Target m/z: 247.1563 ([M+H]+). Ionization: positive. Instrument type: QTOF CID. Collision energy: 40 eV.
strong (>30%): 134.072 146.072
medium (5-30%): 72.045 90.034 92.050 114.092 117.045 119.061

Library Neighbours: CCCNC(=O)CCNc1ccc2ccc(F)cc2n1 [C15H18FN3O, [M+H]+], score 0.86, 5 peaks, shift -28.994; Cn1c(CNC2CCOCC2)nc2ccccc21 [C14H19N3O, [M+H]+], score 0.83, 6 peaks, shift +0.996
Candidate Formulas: C10H19FN4O2 (-0.7 ppm), C13H18N4O (+3.9 ppm), C12H22O5 (+9.3 ppm), C10H22N4OS (-9.8 ppm); 8 CHNOPSFCl formulas within 10 ppm
Formula: C13H18N4O
Precursor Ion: C13H19N4O+
Fragments: 146.072 C8H8N3+; 134.072 C7H8N3+; 119.061 C7H7N2+; 117.045 C7H5N2+; 114.092 C6H12NO+
Smiles: CCCNC(=O)CCNc1nc(C)ccc1C#N
